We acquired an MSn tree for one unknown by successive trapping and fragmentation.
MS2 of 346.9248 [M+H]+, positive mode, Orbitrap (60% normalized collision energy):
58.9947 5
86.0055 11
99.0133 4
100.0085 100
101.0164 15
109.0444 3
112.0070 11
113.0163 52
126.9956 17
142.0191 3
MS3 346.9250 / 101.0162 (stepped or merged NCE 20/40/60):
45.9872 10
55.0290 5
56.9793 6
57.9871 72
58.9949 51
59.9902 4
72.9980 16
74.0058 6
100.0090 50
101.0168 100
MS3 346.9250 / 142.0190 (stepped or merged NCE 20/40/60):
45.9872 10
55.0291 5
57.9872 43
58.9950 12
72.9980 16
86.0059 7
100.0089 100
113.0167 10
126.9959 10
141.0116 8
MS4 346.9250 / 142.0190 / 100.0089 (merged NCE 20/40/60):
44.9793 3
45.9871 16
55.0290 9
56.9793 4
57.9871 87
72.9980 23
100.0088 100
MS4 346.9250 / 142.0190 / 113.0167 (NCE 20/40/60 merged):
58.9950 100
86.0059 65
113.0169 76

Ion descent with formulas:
C11H9BrClN2O2S+, minus C8H4BrClO2 gives C3H5N2S+
C11H9BrClN2O2S+, minus C6H3BrClO gives C5H6N2OS+, minus C2H2O gives C3H4N2S+
C11H9BrClN2O2S+, minus C6H3BrClO gives C5H6N2OS+, minus CHO gives C4H5N2S+
1. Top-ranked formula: C11H8BrClN2O2S
2. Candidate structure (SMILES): O=C(COc1ccc(Cl)cc1Br)Nc1nccs1
